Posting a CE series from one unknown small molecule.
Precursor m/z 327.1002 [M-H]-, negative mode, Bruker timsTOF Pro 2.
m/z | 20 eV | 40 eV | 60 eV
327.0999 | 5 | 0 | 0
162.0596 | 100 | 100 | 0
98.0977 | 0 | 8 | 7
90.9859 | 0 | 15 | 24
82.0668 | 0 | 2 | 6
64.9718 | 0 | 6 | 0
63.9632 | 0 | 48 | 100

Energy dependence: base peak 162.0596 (C6H12NO2S-) at low CE -> 63.9632 (O2S-) at high CE.
Question: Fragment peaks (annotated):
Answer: 162.0596 C6H12NO2S-; 90.9859 C2H3O2S-; 63.9632 O2S-
Question: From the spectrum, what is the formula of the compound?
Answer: C12H19F3N2O3S
Question: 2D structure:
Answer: CC1CCS(=O)(=O)CCN1C(=O)NCC1(C(F)(F)F)CC1
